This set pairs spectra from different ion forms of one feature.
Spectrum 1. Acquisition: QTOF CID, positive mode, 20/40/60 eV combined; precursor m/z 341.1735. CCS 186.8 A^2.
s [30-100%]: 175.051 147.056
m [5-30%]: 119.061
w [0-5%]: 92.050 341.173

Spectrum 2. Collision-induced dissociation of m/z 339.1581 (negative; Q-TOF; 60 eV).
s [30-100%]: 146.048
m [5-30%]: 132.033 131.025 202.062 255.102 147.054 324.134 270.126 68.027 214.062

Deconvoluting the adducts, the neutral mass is 340.1662 from 341.1735 as [M+H]+, 340.1654 from 339.1581 as [M-H]-.
FORMULA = C17H20N6O2
FRAGMENTS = from the [M+H]+ precursor, 175.051 C9H7N2O2+, 147.056 C8H7N2O+, 119.061 C7H7N2+, 92.050 C6H6N+
NAME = 1-methyl-6-{4-[(1H-1,2,4-triazol-1-yl)methyl]piperidine-1-carbonyl}-2,3-dihydro-1H-1,3-benzodiazol-2-one
SMILES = Cn1c(=O)[nH]c2ccc(C(=O)N3CCC(Cn4cncn4)CC3)cc21
